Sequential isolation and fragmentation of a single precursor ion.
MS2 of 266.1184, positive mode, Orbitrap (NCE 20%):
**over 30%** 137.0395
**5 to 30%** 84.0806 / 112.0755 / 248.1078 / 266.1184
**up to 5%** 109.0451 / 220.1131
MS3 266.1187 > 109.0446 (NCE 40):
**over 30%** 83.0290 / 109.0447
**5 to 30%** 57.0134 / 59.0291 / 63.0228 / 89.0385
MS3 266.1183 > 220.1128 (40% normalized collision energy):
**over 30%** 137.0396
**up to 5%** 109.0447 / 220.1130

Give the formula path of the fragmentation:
C14H17FNO3+ -(C7H11NO3)-> C7H6F+
C14H17FNO3+ -(CH2O2)-> C13H15FNO+
ADDUCT: [M+H]+
FORMULA: C14H16FNO3
SMILES: Cc1cc(C(=O)N2CCCC(C(=O)O)C2)ccc1F
